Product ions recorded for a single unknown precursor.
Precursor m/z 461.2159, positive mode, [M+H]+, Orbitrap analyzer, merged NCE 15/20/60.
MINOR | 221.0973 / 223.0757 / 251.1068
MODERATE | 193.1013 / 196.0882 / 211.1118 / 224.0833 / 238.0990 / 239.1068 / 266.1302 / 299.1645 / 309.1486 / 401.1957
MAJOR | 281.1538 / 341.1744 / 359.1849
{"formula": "C25H32O8", "class": "Prenol lipids / Diterpenoids", "smiles": "COC(=O)C1(C)CCC(OC(C)=O)C2(C)c3c(O)cc(C(C)C)cc3C(=O)C(OC(C)=O)C12"}
